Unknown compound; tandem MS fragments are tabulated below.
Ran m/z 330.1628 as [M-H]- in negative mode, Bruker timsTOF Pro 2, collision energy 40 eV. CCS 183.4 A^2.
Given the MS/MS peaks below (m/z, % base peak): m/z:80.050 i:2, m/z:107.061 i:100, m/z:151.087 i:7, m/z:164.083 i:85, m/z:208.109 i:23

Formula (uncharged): C18H22FN3O2. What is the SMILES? CN(CCc1ccc(F)cc1)C(=O)c1n[nH]c2c1CC(C)OC2C.
